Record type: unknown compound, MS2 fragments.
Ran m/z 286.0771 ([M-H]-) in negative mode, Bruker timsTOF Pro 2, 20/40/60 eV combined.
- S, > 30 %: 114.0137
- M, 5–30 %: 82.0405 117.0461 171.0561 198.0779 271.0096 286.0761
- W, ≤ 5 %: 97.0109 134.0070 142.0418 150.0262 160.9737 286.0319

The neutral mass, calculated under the [M-H]- assumption, is 286.0771 + 1.0073 = 287.0844 Da.
10 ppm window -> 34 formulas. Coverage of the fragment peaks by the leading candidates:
C7H12F3N5O4 +0.8 ppm, 89%
C8H16F2N3O4P -0.9 ppm, 88%
C13H13N5OS +1.0 ppm, 94%
C9H16ClF2N3O3 -1.6 ppm, 88%
C13H10FN5O2 +8.8 ppm, 90%
Consensus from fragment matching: C13H13N5OS (+1.0 ppm error, RDBE 10).
Product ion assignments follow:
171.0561 C10H7N2O-, loss of C3H5N3S
117.0461 C7H5N2-, loss of C6H7N3OS
114.0137 C3H4N3S-, loss of C10H8N2O
82.0405 C3H4N3-, loss of C10H8N2OS
Matched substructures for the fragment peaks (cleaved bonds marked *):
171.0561 *C(C)C(=O)Nc1ccc(C#N)cc1
117.0461 *Nc1ccc(C#N)cc1
114.0137 *Sc1nncn1C
82.0405 *c1nncn1C
Formula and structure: C13H13N5OS; N(C(=O)C(C)Sc1nncn1C)c1ccc(C#N)cc1
